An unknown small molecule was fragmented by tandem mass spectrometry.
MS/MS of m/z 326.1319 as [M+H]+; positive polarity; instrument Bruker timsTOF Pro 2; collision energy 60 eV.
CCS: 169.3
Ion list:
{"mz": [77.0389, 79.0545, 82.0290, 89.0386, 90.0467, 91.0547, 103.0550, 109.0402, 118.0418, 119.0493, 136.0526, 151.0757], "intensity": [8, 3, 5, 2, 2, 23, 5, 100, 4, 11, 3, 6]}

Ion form [M+H]+; neutral M computed as 326.1319 - 1.0073 = 325.1246.
Accurate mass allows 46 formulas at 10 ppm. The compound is C15H17F2N3O3 (+2.5 ppm, 8 rings plus double bonds).
Top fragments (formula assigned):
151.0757 C9H11O2+, loss of C6H7F2N3O
119.0493 C8H7O+, loss of C7H11F2N3O2
91.0547 C7H7+, loss of C8H11F2N3O3; benzyl/tropylium
79.0545 C6H7+, loss of C9H11F2N3O3
77.0389 C6H5+, loss of C9H13F2N3O3; phenyl
Interpreted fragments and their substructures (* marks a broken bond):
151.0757 *CCc1ccc(O*)c(OC)c1
119.0493 *Cc1ccc(*)c(OC)c1
The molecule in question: N-{2-[4-(difluoromethoxy)-3-methoxyphenyl]ethyl}-1-methyl-1H-pyrazole-4-carboxamide (C15H17F2N3O3), SMILES COc1cc(CCNC(=O)c2cnn(C)c2)ccc1OC(F)F.
